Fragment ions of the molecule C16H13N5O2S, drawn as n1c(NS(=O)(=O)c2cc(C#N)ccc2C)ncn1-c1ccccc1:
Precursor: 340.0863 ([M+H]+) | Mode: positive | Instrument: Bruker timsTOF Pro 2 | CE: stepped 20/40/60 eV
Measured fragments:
strong, >30%:
340.0863 [C16H14N5O2S+]; 160.0750; 91.0417
medium, 5-30%:
133.0639; 104.0496 [C7H6N+]; 77.0388 [C6H5+]; 105.0527; 118.0528; 106.0532
weak, <5%:
274.1082; 144.0564 [C8H6N3+]; 137.0171 [C6H5N2S+]
